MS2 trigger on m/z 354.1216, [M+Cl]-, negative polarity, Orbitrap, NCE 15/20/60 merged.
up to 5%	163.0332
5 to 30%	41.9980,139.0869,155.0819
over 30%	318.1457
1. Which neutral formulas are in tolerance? C10H22N7O3P (+0.1 ppm), C9H18FN9O3 (+1.7 ppm), C14H23F2N3OS (-2.5 ppm), C16H21N3O4 (-3.2 ppm); 15 CHNOPSFCl formulas within 5 ppm
2. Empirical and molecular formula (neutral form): C16H21N3O4
3. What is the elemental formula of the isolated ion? C16H21ClN3O4-
4. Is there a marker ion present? 41.9980 = cyanate
5. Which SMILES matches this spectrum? CCC(CC)C(=O)Nc1nonc1-c1ccc(OC)c(OC)c1
